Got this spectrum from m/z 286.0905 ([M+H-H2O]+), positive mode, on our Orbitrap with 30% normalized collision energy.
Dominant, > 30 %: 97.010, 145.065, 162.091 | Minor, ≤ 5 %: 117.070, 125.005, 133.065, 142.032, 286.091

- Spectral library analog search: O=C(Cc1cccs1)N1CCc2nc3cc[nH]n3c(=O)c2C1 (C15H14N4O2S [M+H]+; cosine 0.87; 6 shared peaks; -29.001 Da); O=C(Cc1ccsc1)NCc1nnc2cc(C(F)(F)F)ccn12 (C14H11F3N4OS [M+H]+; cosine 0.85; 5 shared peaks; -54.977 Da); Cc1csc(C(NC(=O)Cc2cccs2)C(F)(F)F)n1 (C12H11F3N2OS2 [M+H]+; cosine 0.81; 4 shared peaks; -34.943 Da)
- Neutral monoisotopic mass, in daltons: 303.0929
- Candidate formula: C16H17NO3S
- Ion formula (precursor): C16H16NO2S+
- Structure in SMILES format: O=C(Cc1cccs1)NCC1(O)CCOc2ccccc21
